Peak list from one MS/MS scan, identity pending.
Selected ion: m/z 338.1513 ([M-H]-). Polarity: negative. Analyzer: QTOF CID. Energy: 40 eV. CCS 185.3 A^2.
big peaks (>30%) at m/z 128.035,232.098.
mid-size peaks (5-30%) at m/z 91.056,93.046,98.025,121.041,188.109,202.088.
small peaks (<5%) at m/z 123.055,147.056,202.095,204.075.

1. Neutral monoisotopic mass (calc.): 339.1583
2. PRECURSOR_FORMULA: C19H20N3O3-
3. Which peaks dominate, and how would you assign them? 188.109 C12H14NO-; 121.041 C6H5N2O-; 98.025 C4H4NO2-; 93.046 C5H5N2-; 91.056 C7H7-
4. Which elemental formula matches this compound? C19H21N3O3
5. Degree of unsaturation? 11
6. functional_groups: amide, lactam, alcohol, benzene ring, pyridine
7. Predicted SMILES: O=C(Nc1cnccc1CO)C1CC(=O)N(CCc2ccccc2)C1
